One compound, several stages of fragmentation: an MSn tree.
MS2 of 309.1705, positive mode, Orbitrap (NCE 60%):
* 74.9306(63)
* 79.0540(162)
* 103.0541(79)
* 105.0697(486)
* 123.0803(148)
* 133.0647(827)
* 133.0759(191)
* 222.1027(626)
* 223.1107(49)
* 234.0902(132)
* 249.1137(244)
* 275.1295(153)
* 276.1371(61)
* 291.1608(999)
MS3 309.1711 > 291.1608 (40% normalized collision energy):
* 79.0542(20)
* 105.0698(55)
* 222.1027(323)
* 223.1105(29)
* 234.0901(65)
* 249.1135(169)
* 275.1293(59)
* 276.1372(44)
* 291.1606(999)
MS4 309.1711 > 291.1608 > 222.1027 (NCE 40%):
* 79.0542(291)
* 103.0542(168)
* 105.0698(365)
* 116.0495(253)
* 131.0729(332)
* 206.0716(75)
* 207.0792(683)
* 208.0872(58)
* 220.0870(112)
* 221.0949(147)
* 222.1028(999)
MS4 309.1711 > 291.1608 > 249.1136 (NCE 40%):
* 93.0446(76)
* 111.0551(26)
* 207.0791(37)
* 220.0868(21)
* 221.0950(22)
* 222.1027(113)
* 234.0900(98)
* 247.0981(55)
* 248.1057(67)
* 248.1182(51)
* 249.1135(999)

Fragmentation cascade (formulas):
C18H21N4O+ -(H2O)-> C18H19N4+ -(C3H6)-> C15H13N4+
Adduct	[M+H]+
Formula	C18H20N4O
Name	3,4-DIMETHYL-N-[2-(PROPAN-2-YL)-[1,2,4]TRIAZOLO[1,5-A]PYRIDIN-8-YL]BENZAMIDE
Smiles	Cc1ccc(C(=O)Nc2cccn3nc(C(C)C)nc23)cc1C
